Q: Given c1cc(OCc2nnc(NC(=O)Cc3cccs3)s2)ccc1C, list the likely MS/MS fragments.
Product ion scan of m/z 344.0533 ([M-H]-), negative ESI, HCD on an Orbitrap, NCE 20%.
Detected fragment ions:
m/z 57.9751|8,107.0496|36,151.0219|7,165.0120|21,208.9838|10,220.0540|100,237.0025|69,344.0522|77.
